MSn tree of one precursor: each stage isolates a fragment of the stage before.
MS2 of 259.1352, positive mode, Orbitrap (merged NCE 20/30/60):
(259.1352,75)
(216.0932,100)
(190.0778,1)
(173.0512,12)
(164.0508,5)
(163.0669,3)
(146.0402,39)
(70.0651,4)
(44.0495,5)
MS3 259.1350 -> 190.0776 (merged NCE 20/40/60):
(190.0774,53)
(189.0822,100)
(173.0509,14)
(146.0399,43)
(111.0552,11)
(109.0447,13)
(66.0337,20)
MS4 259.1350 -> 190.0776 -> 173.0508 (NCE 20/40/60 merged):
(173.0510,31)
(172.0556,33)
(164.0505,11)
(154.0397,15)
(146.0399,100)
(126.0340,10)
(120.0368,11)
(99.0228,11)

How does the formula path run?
C14H16FN4+ -(C4H7N)-> C10H9FN3+ -(H3N)-> C10H6FN2+
Adduct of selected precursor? [M+H]+. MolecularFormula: C14H15FN4. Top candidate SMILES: Fc1ccc(-c2cncc(N3CCNCC3)n2)cc1.
